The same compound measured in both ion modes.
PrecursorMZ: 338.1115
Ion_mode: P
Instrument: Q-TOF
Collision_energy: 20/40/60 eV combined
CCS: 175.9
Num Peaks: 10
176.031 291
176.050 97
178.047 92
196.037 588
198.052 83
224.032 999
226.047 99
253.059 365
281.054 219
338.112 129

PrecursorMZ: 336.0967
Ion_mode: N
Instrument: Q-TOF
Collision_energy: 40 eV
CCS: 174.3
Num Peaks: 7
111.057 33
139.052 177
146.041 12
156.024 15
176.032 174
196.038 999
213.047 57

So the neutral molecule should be 337.1042 from 338.1115 as [M+H]+; 337.1040 from 336.0967 as [M-H]-.
Determine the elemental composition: C16H14F3N3O2. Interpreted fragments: from the [M+H]+ precursor, 281.054 C13H8F3N2O2+, 253.059 C12H8F3N2O+, 226.047 C11H7F3NO+, 224.032 C11H5F3NO+, 196.037 C10H5F3N+. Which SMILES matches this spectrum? O=C(CNC(=O)c1cnc2ccccc2c1C(F)(F)F)NC1CC1.
